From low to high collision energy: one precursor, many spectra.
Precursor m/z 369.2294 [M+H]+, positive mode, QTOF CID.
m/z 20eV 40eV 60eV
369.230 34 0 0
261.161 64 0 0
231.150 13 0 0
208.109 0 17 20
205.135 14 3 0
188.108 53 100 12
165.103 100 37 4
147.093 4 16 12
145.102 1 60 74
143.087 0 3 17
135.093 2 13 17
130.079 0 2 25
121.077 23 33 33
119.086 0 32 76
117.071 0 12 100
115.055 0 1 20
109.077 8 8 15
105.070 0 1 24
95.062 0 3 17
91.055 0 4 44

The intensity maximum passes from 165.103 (C9H13N2O+) at low energy to 117.071 (C9H9+) at high energy.
formula	C21H28N4O2
smiles	Cn1nccc1C1CC(NC(=O)N2CCCc3ccccc3CC2)CCO1
